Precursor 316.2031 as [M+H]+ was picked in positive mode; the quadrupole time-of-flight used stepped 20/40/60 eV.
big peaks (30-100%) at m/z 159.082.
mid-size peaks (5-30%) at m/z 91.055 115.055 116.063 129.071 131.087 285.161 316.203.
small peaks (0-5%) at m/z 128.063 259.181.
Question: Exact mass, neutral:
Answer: 315.1947
Question: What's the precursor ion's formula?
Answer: C18H26N3O2+
Question: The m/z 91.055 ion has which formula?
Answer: C7H7+
Question: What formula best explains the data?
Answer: C18H25N3O2
Question: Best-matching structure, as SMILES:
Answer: CNC(=O)NC1CCN(C(=O)c2ccc(C)c3c2CCC3)CC1
